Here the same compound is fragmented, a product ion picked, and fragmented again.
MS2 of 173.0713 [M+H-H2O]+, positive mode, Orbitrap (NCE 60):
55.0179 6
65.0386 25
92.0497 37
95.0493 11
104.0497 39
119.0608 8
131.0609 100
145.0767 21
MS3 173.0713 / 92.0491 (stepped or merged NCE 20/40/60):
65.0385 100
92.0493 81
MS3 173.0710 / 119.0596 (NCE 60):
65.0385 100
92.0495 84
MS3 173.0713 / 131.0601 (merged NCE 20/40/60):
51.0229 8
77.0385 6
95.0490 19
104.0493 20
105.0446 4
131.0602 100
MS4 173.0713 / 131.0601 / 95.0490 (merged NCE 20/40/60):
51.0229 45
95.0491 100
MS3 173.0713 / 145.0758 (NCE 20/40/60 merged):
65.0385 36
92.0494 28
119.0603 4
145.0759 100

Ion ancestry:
C10H9N2O+, minus C3H2O gives C7H7N2+
C10H9N2O+, minus C2H2O gives C8H7N2+
C10H9N2O+, minus CO gives C9H9N2+
Formula: C10H10N2O2
Class: Organoheterocyclic compounds > Benzimidazoles
Smiles: O=C(O)CCc1nc2ccccc2[nH]1
Name: Procodazole
